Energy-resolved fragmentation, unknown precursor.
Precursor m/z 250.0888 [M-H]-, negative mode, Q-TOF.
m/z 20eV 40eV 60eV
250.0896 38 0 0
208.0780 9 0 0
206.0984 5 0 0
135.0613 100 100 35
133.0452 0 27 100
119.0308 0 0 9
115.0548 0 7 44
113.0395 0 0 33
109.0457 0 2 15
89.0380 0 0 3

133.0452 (C9H6F-) becomes the base peak at high energy, while 135.0613 (C9H8F-) holds that role at low energy.
Annotated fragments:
135.0613 C9H8F-, 133.0452 C9H6F-, 115.0548 C9H7-, 113.0395 C9H5-, 109.0457 C7H6F-
Formula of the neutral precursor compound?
C13H14FNO3
Propose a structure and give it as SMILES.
CC(=O)N1CC(C(=O)O)C(c2cccc(F)c2)C1
